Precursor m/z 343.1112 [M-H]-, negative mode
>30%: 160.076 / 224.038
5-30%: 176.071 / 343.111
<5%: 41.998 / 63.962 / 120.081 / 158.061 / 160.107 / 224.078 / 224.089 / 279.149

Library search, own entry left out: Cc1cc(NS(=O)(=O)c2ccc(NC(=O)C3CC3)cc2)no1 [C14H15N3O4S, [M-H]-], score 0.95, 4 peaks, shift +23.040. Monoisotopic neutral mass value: 344.1195. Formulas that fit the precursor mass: C21H16F4 (-1.0 ppm), C17H22ClFO4 (-1.7 ppm), C19H21O4P (+2.1 ppm), C18H20N2O3S (-2.9 ppm); 41 CHNOPSFCl formulas within 5 ppm. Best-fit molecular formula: C18H20N2O3S. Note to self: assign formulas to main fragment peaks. 224.038 C10H10NO3S-, 160.076 C10H10NO-. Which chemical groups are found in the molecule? lactam; aniline nitrogen; sulfonamide; benzene ring. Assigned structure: Cc1cccc(C)c1NS(=O)(=O)c1ccc(C2CNC(=O)C2)cc1. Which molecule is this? N-(2,6-dimethylphenyl)-4-(5-oxo-3-pyrrolidinyl)benzenesulfonamide. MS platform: Orbitrap ID-X. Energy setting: NCE 45.
